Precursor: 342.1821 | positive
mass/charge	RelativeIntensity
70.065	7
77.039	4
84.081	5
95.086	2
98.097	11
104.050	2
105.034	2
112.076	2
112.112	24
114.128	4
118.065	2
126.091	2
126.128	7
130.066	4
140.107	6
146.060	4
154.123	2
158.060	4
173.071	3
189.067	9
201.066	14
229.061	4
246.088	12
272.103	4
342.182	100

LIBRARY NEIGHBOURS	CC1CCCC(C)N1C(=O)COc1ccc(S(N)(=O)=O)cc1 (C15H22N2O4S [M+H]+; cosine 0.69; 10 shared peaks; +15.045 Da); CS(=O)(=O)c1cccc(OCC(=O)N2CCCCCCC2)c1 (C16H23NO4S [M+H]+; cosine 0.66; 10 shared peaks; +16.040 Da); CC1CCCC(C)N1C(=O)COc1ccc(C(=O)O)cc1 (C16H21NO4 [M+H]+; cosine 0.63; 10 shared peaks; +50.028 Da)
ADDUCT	[M+H]+
NEUTRAL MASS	341.1739
CANDIDATE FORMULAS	C19H23N3O3 (+2.6 ppm), C10H28N7O2PS (-4.3 ppm), C11H27N5O5S (+4.5 ppm), C14H24ClN7O (+5.1 ppm); 41 CHNOPSFCl formulas within 10 ppm
FORMULA	C19H23N3O3
PRECURSOR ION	C19H24N3O3+
FRAGMENTS	246.088 C12H12N3O3+; 201.066 C11H9N2O2+; 189.067 C10H9N2O2+; 112.112 C7H14N+; 98.097 C6H12N+
SMILES	CC1CCCC(C)N1C(=O)COc1cccc(Oc2ncccn2)c1
NAME	1-(2,6-dimethylpiperidin-1-yl)-2-[3-(pyrimidin-2-yloxy)phenoxy]ethan-1-one
INSTRUMENT	Bruker timsTOF Pro 2
COLLISION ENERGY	20/40/60 eV combined
CCS	176.5
